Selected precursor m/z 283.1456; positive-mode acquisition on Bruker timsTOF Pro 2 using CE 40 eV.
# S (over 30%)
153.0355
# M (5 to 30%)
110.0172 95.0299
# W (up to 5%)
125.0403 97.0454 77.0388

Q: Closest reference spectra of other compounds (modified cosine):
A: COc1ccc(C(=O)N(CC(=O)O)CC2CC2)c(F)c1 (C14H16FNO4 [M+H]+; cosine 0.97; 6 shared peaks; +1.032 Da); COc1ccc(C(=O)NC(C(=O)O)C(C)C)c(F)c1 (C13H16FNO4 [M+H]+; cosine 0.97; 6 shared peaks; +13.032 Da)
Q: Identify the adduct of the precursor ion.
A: [M+H]+
Q: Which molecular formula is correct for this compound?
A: C14H19FN2O3
Q: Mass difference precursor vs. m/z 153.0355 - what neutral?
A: C6H14N2O
Q: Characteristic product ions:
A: 77.0388 = phenyl
Q: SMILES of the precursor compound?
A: COc1ccc(C(=O)N2CCN(CCO)CC2)c(F)c1
